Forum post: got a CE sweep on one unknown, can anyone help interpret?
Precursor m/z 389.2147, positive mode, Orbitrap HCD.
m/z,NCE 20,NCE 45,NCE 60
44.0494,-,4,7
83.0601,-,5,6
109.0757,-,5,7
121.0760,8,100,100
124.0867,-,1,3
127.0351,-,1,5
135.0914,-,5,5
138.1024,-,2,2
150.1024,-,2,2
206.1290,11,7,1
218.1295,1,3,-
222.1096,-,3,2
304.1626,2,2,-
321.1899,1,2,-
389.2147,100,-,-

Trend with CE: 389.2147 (C21H27F2N4O+) dominant early, 121.0760 (C7H9N2+) dominant late.
Q: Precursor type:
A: [M+H]+
Q: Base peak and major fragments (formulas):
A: 206.1290 C11H16N3O+, 121.0760 C7H9N2+
Q: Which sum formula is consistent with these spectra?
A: C21H26F2N4O
Q: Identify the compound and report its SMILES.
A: Cn1ccnc1C1CN(CCCc2c(F)cccc2F)CC1NC(=O)C1CC1
